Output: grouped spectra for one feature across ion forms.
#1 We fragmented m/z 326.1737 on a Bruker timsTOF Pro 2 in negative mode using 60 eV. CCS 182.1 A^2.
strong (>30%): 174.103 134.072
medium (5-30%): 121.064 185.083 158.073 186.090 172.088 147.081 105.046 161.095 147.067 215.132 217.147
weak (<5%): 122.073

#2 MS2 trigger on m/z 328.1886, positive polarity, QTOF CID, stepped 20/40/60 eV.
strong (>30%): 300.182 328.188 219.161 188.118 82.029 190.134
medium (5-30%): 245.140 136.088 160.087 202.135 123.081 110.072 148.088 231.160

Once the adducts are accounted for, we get 327.1810 from 326.1737 as [M-H]-, 327.1813 from 328.1886 as [M+H]+.
- Predicted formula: C16H21N7O
- Major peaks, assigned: from the [M-H]- precursor, 185.083 C10H9N4-; 174.103 C10H12N3-; 172.088 C10H10N3-; 158.073 C9H8N3-; 134.072 C7H8N3-
- Deduced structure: Cn1nncc1C(=O)N1CC(c2nc(C3CC3)n[nH]2)C(C2CC2)C1
